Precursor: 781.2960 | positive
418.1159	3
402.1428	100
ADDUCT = [2M+Na]+
FORMULA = C21H21N3O4
INSTRUMENT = Bruker timsTOF Pro 2
COLLISION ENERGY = 40 eV
CCS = 262.5
